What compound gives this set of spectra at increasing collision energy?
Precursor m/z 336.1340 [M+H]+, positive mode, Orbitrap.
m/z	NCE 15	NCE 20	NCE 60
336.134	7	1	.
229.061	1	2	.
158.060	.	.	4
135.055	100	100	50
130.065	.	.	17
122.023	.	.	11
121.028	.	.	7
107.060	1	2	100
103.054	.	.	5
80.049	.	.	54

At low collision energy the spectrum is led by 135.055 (C7H7N2O+); at high energy, 107.060 (C6H7N2+) takes over.
Q: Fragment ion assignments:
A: 135.055 C7H7N2O+; 122.023 C6H4NO2+; 107.060 C6H7N2+; 80.049 C5H6N+
Q: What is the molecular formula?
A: C19H17N3O3
Q: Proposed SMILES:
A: Cc1ccc(NC(=O)N2N=C(c3ccco3)CC2c2ccco2)cc1
